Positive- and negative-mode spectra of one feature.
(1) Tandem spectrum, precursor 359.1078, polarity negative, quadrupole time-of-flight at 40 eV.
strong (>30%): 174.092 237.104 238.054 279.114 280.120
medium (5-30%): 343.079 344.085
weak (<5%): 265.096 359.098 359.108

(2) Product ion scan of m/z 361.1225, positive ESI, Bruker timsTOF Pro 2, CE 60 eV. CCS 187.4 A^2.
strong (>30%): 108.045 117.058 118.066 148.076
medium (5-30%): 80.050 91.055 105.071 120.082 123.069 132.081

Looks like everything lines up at 360.1151 from 359.1078 as [M-H]-, 360.1152 from 361.1225 as [M+H]+ neutral.
Formula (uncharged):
C18H20N2O4S
Fragment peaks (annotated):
from the [M+H]+ precursor, 148.076 C9H10NO+, 132.081 C9H10N+, 118.066 C8H8N+, 117.058 C8H7N+, 108.045 C6H6NO+
Q: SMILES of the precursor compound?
COc1ccccc1NS(=O)(=O)c1ccc2c(c1)CC(C)N2C(C)=O
